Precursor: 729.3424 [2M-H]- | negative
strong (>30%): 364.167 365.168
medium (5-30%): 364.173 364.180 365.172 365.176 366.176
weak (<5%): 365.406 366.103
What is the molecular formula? C21H23N3O3. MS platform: Bruker timsTOF Pro 2. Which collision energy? 40 eV. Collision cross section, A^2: 269.3.
